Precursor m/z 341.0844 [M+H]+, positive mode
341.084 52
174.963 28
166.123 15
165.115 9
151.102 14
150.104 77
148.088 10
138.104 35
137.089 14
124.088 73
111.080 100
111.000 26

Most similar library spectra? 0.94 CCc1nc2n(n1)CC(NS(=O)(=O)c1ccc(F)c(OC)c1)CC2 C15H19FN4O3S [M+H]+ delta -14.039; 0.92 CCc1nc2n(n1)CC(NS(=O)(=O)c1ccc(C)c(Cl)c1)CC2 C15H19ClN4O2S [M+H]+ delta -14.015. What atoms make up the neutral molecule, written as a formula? C14H17ClN4O2S. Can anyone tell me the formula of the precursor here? C14H18ClN4O2S+. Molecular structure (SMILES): CCc1nc2n(n1)CC(NS(=O)(=O)c1ccc(Cl)cc1)CC2. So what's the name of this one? 4-chloro-N-{2-ethyl-5H,6H,7H,8H-[1,2,4]triazolo[1,5-a]pyridin-6-yl}benzene-1-sulfonamide. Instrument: Bruker timsTOF Pro 2. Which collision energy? 40 eV.
